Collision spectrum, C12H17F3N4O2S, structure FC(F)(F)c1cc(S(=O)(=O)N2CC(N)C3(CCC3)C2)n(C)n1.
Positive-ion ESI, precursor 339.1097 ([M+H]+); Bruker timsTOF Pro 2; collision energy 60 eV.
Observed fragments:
169.0045 17
165.0277 24
137.0216 29
131.0424 77
129.0265 17
123.0060 100
121.9982 19
108.0065 53
102.0162 23
95.0114 42
81.0712 22
81.0458 25
80.0505 20
80.0382 24
79.0555 24
77.0398 23
Collision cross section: 177.8
